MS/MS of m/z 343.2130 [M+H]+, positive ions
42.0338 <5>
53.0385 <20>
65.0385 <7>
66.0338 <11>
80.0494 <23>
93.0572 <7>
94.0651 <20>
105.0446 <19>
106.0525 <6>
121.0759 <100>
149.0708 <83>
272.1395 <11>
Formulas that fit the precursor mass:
C10H28FN8O2P (+0.1 ppm), C19H26N4O2 (+0.4 ppm), C12H26N10S (-1.6 ppm), C14H29F3N4S (-2.3 ppm), C13H32Cl2N6 (-2.4 ppm); 20 CHNOPSFCl formulas within 5 ppm
Molecular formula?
C19H26N4O2
Translate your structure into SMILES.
C1CCN(C(CNC(=O)c2cnn(C)c2C2CC2)c2ccc(C)o2)C1
Which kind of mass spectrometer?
Orbitrap ID-X, MSn scans merged into one pseudo-MS2
Collision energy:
NCE 15/20/40/60 merged
